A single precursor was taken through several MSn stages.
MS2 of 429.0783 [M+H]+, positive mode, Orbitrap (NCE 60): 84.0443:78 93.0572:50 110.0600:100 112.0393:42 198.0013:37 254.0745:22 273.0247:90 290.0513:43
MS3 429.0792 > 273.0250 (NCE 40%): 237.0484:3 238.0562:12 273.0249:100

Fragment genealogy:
C20H18ClN4O3S+ -(C6H8N2O3)-> C14H10ClN2S+
So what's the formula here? C20H17ClN4O3S
Inferred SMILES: Cc1c(Cl)ccc2sc(N(Cc3ccccn3)C(=O)CN3C(=O)CCC3=O)nc12
